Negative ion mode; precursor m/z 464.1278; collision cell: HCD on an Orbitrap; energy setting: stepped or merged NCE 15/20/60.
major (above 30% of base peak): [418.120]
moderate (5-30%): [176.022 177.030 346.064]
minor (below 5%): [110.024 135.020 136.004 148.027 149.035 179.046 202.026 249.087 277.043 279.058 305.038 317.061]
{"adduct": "[M+HCOO]-", "formula": "C20H19F2N3O5", "smiles": "CC1CCOC2Cn3cc(C(=O)NCc4ccc(F)cc4F)c(=O)c(O)c3C(=O)N12", "name": "Dolutegravir"}
